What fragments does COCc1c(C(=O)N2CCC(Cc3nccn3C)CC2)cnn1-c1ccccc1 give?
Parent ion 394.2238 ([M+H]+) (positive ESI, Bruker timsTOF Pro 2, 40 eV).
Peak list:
strong (>30%): 163.1235 [C10H15N2+] 183.0560 [C11H7N2O+] 185.0715 [C11H9N2O+] 215.0823 [C12H11N2O2+] 362.1986 [C21H24N5O+]
medium (5-30%): 82.0654 [C5H8N+] 130.0656 [C9H8N+] 144.0815 [C10H10N+] 155.0625 [C10H7N2+] 156.0688 [C10H8N2+] 218.1296 [C12H16N3O+] 252.1378 253.1452 266.1298 [C16H16N3O+] 281.1406 345.1727 [C21H21N4O+]
CCS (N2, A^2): 193.5
